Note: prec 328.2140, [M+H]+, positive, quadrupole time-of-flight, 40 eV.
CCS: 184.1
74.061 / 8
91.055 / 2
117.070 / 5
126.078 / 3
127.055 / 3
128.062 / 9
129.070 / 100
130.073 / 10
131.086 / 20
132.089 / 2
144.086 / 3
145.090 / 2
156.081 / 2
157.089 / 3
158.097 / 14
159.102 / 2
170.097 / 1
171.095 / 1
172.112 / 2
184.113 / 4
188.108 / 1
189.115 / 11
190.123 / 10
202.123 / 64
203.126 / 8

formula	C18H25N5O
fragments	202.123 C13H16NO+; 189.115 C10H13N4+; 158.097 C11H12N+; 131.086 C10H11+; 129.070 C10H9+
smiles	CC(C)(C)n1nnnc1CN1CCOC2(CCc3ccccc32)C1
name	4'-[(1-tert-butyl-1H-1,2,3,4-tetrazol-5-yl)methyl]-2,3-dihydrospiro[indene-1,2'-morpholine]
